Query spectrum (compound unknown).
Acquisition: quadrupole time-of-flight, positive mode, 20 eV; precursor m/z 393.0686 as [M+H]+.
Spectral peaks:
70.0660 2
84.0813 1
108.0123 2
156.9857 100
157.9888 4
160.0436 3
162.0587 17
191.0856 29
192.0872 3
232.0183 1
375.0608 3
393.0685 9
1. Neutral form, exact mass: 392.0609
2. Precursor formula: C15H19ClFN2O5S+
3. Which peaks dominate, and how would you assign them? 162.0587 C6H12NO2S+
4. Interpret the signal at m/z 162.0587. C6H12NO2S+
5. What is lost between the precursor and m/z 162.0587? C9H7ClFNO3
6. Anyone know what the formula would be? C15H18ClFN2O5S
7. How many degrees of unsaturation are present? 7
8. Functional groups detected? carboxylic acid; amide; sulfonamide; benzene ring; piperidine; aryl fluoride; aryl chloride
9. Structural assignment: CS(=O)(=O)N1CCC(N(CC(=O)O)C(=O)c2ccc(F)cc2Cl)CC1
